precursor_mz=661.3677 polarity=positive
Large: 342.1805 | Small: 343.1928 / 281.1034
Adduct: [2M+Na]+
Formula: C17H25N3O3
Instrument: Bruker timsTOF Pro 2
Collision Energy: 60 eV
Ccs: 248.0
